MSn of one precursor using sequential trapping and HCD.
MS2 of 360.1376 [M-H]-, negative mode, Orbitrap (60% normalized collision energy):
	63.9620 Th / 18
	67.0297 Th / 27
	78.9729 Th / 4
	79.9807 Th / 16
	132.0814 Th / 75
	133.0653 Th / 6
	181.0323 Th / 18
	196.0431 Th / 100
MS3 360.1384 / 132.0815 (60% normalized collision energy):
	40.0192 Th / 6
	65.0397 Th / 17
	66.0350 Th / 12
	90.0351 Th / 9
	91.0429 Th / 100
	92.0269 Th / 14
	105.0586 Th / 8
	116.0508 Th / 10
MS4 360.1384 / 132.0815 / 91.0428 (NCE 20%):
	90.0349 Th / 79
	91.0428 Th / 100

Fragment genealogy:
C18H22N3O3S-, minus C9H12N2O3S gives C9H10N-, minus C3H5 gives C6H5N-
FORMULA: C18H23N3O3S
SMILES: c1ccc(C2CC2)cc1S(=O)(=O)NC1CC(Cn2cccn2)CC1O
